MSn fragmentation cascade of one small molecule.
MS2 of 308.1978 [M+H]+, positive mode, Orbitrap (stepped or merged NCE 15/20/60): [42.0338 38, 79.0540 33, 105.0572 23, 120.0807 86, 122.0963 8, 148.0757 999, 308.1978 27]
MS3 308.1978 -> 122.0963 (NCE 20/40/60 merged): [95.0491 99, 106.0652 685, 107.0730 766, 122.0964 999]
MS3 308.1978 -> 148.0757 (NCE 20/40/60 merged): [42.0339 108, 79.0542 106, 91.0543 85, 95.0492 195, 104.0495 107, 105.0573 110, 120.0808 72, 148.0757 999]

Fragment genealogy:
C16H26N3O3+ -(C8H14N2O3)-> C8H12N+
C16H26N3O3+ -(C7H16N2O2)-> C9H10NO+
Elemental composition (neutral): C16H25N3O3. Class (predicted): Benzoic acids and derivatives. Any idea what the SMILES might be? CN(C)c1ccc(C(=O)NCCCCCCC(=O)NO)cc1.
